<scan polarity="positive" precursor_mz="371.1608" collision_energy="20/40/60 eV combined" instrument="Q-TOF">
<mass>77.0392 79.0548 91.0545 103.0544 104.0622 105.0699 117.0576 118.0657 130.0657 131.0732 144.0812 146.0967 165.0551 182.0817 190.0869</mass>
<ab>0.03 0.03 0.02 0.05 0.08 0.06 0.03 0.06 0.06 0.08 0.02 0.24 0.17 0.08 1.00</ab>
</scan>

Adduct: [M+H]+
Fragments: 190.0869 C11H12NO2+; 165.0551 C9H9O3+; 146.0967 C10H12N+
Diagnostic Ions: 77.0392 = phenyl
Formula: C20H22N2O5
Rdbe: 11
Smiles: O=C(NC(C)c1ccc(N2CCOC2=O)cc1)c1cc(OC)ccc1OC
